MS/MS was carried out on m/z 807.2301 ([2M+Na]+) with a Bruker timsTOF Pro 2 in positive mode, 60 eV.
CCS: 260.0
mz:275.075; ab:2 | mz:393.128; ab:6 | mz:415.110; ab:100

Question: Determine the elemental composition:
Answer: C17H15F3N6O2
Question: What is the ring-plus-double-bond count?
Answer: 12
